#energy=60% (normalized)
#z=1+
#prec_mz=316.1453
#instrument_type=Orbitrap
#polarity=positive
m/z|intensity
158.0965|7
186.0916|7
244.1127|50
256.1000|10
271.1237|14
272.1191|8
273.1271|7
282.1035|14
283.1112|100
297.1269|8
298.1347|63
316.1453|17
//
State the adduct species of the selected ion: [M+H]+. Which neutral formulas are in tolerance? C18H22NO2P (-2.5 ppm), C20H17N3O (+2.7 ppm), C10H18FN9S (-3.1 ppm), C14H19F2N3O3 (-4.5 ppm); 20 CHNOPSFCl formulas within 5 ppm. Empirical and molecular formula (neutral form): C20H17N3O. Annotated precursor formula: C20H18N3O+. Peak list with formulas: 298.1347 C20H16N3+, 297.1269 C20H15N3+, 283.1112 C19H13N3+, 282.1035 C19H12N3+, 272.1191 C18H14N3+. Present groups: benzene ring, pyridine, imidazole. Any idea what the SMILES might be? Cc1cc(C)c2[nH]c(=O)c(-c3[nH]cnc3-c3ccccc3)cc2c1. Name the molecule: DIPQUO.
